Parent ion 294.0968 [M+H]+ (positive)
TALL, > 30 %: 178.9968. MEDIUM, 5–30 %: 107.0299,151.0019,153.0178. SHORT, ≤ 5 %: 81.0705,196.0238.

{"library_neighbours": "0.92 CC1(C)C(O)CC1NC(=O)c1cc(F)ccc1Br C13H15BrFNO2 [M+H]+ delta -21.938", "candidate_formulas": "C9H16ClN5O4 (+1.5 ppm), C10H11F4N5O (-1.5 ppm), C15H16FNO2S (+3.2 ppm), C11H16FNO7 (-5.3 ppm); 37 CHNOPSFCl formulas within 10 ppm", "formula": "C15H16FNO2S", "rdbe": "8", "name": "4-fluoro-N-[1-(oxolan-2-yl)ethyl]-1-benzothiophene-2-carboxamide", "smiles": "CC(NC(=O)c1cc2c(F)cccc2s1)C1CCCO1", "instrument": "Bruker timsTOF Pro 2", "collision_energy": "40 eV", "ccs": "164.8"}
